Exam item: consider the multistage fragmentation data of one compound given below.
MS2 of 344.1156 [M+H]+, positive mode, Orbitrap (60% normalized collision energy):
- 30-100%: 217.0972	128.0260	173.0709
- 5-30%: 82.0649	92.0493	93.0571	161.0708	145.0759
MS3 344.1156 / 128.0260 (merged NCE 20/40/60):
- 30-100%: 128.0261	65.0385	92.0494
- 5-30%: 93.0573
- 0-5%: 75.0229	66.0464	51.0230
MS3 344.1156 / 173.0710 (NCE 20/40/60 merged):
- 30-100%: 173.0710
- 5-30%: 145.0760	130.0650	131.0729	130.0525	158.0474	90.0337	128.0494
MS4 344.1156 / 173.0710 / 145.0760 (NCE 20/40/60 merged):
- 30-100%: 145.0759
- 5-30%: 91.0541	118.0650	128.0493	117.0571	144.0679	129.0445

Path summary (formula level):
C18H19ClN3O2+, minus C12H12N2O2 gives C6H7ClN+
C18H19ClN3O2+, minus C8H10ClNO gives C10H9N2O+, minus CO gives C9H9N2+
{"formula": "C18H18ClN3O2", "smiles": "O=C(Nc1cccc(N2CCCCC2=O)c1)Nc1ccccc1Cl"}
